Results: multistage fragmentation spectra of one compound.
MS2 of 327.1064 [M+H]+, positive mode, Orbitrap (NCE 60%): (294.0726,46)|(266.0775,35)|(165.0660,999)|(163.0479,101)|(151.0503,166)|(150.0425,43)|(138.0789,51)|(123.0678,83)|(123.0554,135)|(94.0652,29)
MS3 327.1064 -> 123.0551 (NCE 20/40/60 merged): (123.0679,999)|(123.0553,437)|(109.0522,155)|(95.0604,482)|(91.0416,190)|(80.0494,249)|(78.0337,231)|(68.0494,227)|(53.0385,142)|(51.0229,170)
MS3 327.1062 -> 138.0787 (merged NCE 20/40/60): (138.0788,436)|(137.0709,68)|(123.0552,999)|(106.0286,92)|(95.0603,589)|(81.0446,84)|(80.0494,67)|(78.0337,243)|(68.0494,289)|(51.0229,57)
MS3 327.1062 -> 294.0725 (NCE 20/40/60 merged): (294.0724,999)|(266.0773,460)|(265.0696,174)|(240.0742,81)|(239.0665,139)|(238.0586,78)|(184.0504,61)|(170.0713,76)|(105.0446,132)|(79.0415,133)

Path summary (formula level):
C14H14F3N4O2+ -(C8H7F3N2O)-> C6H7N2O+
C14H14F3N4O2+ -(C7H4F3N2O)-> C7H10N2O+
C14H14F3N4O2+ -(CH5O)-> C13H9F3N4O+
Q: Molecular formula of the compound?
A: C14H13F3N4O2
Q: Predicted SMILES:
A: COc1cc(CNC(=O)c2cc(C(F)(F)F)nc(C)n2)ccn1
